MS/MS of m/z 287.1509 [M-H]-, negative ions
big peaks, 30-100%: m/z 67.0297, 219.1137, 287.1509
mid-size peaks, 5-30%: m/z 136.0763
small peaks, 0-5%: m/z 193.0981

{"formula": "C15H20N4O2", "smiles": "CCc1[nH]c(=O)c(C(=O)N(C)CCn2cccn2)cc1C", "instrument": "Orbitrap ID-X", "collision_energy": "NCE 20/30/60 merged"}
